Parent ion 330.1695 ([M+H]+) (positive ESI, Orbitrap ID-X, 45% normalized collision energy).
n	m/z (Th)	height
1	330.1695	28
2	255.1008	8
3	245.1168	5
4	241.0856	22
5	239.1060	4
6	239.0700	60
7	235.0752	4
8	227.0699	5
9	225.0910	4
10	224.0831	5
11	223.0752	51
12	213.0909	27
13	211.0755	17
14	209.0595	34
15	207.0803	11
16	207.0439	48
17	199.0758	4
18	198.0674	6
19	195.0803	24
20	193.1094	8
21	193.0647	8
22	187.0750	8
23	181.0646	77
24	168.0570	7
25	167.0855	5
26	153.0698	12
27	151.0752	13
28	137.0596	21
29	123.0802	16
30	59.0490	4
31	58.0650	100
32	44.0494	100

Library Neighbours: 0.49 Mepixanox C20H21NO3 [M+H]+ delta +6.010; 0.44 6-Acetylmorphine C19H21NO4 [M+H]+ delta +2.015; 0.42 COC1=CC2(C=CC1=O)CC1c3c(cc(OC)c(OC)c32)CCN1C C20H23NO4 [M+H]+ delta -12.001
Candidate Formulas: C19H23NO4 (-1.5 ppm), C10H25FN5O4P (-1.8 ppm), C16H24FNO5 (-4.9 ppm); 19 CHNOPSFCl formulas within 5 ppm
Formula: C19H23NO4
Class: Morphinans
Name: Sinomenine
Smiles: COC1=CC2C3Cc4ccc(OC)c(O)c4C2(CCN3C)CC1=O
